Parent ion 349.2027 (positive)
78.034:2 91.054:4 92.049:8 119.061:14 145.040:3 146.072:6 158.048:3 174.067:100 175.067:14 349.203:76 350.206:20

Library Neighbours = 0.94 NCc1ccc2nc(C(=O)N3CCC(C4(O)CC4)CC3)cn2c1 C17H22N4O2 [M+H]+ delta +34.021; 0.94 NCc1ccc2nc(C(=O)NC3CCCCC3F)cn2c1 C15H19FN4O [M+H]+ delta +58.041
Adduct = [M+H]+
Formula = C21H24N4O
Smiles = NCc1ccc2nc(C(=O)N3CCCC3CCc3ccccc3)cn2c1
Instrument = Bruker timsTOF Pro 2
Collision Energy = 20/40/60 eV combined
Ccs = 181.1
